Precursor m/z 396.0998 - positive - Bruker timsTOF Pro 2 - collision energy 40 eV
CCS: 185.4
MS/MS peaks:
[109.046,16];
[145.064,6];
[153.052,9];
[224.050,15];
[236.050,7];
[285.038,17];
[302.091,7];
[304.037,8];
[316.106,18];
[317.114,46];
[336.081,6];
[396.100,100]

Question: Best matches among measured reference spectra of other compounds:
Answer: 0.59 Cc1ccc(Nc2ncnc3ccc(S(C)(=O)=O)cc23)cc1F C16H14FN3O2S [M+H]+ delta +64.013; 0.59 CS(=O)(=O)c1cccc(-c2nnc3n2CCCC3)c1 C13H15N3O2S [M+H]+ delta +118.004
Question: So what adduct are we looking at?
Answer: [M+H]+
Question: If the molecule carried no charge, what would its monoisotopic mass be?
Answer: 395.0915
Question: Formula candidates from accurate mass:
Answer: C11H25NO10S2 (+1.4 ppm), C18H16F3N3O2S (+2.5 ppm), C12H24ClFNO8P (+3.3 ppm), C15H20F2NO7P (-5.1 ppm), C10H15F6N7OS (-9.6 ppm); 177 CHNOPSFCl formulas within 10 ppm
Question: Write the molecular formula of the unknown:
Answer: C18H16F3N3O2S
Question: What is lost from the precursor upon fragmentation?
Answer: C7H8 (toluene) to 304.037
Question: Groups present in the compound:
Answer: sulfone; benzene ring; pyrimidine; trifluoromethyl
Question: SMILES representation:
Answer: c1cccc(CC(Nc2ncnc3ccc(S(C)(=O)=O)cc23)C(F)(F)F)c1
Question: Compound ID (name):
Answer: 6-methanesulfonyl-N-(1,1,1-trifluoro-3-phenylpropan-2-yl)quinazolin-4-amine
